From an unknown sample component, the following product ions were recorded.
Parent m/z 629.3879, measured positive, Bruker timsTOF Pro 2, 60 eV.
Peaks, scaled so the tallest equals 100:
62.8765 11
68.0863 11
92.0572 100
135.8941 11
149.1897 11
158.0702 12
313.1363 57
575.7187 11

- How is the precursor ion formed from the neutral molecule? [2M+H]+
- Elemental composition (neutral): C15H24F2N4O
- Which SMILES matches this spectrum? CC(C)c1nn(C)cc1NC(=O)NCCC1CCC(F)(F)C1
- Name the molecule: 1-[2-(3,3-difluorocyclopentyl)ethyl]-3-[1-methyl-3-(propan-2-yl)-1H-pyrazol-4-yl]urea
